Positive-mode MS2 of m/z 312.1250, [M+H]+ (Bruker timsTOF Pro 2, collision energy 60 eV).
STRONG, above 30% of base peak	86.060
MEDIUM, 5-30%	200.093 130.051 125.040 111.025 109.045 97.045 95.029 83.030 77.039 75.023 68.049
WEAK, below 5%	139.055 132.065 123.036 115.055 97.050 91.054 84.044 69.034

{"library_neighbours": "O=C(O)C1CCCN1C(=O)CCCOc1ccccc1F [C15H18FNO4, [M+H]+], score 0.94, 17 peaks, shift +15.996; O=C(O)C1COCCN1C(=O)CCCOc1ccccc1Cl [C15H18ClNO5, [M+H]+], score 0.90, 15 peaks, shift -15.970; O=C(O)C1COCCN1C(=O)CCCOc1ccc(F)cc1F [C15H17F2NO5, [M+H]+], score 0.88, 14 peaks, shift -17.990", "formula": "C15H18FNO5", "fragments": "125.040 C7H6FO+; 95.029 C6H4F+; 86.060 C4H8NO+", "diagnostic_ions": "109.045 = fluorobenzyl, 77.039 = phenyl", "smiles": "C(=O)(O)C1COCCN1C(=O)CCCOc1ccccc1F", "name": "4-[4-(2-fluorophenoxy)butanoyl]morpholine-3-carboxylic acid"}
